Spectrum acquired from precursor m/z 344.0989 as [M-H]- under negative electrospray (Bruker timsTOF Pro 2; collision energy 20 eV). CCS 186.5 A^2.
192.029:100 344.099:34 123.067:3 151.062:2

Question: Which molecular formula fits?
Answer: C16H16FN5OS
Question: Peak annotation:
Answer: 192.029 C10H7FNS-
Question: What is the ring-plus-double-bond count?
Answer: 11
Question: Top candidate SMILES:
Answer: CCn1cnnc1CNC(=O)c1cnc(Cc2ccc(F)cc2)s1
